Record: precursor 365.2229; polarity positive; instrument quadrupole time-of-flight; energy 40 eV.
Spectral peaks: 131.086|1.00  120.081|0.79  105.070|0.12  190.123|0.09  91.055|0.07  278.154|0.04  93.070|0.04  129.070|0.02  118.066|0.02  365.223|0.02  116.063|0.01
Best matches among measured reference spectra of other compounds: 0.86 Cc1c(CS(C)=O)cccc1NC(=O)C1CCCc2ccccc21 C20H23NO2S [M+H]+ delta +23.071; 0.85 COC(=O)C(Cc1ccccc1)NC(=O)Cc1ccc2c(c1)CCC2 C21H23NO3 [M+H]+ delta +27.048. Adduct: [M+H]+. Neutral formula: C23H28N2O2. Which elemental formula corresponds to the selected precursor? C23H29N2O2+. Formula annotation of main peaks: 190.123 C12H16NO+, 131.086 C10H11+, 120.081 C8H10N+, 105.070 C8H9+, 91.055 C7H7+. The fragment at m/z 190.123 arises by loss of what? C11H13NO. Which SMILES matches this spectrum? O=C(NCc1ccccc1CN1CCOCC1)C1CCCc2ccccc21.
